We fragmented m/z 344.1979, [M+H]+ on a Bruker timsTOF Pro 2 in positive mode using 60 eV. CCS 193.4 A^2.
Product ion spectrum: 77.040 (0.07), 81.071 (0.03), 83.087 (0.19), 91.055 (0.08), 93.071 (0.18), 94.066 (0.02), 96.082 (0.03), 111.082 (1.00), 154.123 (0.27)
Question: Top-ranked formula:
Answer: C19H25N3O3
Question: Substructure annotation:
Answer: methoxy, tertiary amine, benzene ring, pyrrolidine
Question: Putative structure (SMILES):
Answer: COc1cc(-c2noc(CN3CCC4(CCCOC4)C3)n2)ccc1C
